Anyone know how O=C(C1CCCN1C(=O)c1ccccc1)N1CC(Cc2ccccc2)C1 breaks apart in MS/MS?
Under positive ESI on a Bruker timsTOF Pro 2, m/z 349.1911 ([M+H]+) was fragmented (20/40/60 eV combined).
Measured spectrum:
91.055, Intensität 100 C7H7+; 105.071, Intensität 50 C8H9+
126.042, Intensität 7; 149.061, Intensität 11
170.012, Intensität 6
CCS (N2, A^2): 269.2
